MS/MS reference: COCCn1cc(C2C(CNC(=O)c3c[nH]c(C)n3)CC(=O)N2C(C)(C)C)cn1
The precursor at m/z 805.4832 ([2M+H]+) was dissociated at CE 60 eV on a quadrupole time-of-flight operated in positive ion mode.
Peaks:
(222.125; 100.0) [C11H16N3O2+]
(222.134; 27.7)
(266.190; 33.4)
CCS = 291.9
